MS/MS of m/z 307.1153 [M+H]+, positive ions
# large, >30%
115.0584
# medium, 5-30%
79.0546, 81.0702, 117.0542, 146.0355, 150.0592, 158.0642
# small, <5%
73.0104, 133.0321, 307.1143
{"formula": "C12H22N2O3S2", "precursor_ion": "C12H23N2O3S2+", "smiles": "CC1(CNC(=O)NC2CCCS(=O)(=O)C2)CCCS1", "instrument": "Bruker timsTOF Pro 2", "collision_energy": "20/40/60 eV combined", "ccs": "172.8"}
